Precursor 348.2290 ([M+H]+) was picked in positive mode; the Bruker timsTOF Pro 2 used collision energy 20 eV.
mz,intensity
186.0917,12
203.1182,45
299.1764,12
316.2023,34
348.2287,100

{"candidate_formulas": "C17H34NO4P (-2.4 ppm), C19H29N3O3 (+2.4 ppm), C16H33N3O3S (-7.3 ppm), C14H27F2N7O (-8.0 ppm); 19 CHNOPSFCl formulas within 10 ppm", "formula": "C19H29N3O3", "smiles": "COC1(CNC2CCCN(c3ccccc3C(N)=O)C2)CCOCC1", "name": "2-(3-{[(4-methoxyoxan-4-yl)methyl]amino}piperidin-1-yl)benzamide"}
